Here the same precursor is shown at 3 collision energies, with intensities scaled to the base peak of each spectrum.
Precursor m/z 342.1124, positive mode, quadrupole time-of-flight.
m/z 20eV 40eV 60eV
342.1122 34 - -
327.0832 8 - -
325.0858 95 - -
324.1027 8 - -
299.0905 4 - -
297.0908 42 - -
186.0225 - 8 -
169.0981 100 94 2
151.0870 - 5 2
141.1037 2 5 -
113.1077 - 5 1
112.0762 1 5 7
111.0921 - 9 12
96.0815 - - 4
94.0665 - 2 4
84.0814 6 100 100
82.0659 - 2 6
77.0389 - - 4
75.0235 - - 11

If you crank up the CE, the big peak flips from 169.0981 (C8H13N2O2+) to 84.0814 (C5H10N+).
{"adduct": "[M+H]+", "fragments": "325.0858 C14H17N2O5S+; 297.0908 C13H17N2O4S+; 169.0981 C8H13N2O2+; 111.0921 C6H11N2+; 84.0814 C5H10N+; 75.0235 C6H3+", "formula": "C14H19N3O5S", "smiles": "O=S(N)(=O)c1ccc(OCC(=O)NC2CCCCNC2=O)cc1"}
